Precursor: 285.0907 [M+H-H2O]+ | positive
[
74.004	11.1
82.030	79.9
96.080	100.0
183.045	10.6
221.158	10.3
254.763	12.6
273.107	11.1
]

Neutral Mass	302.0936
Formula	C12H18N2O5S
Smiles	O=C(O)CCC1CCCCN1S(=O)(=O)Cc1ccon1
Instrument	Bruker timsTOF Pro 2
Collision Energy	60 eV
Ccs	158.1
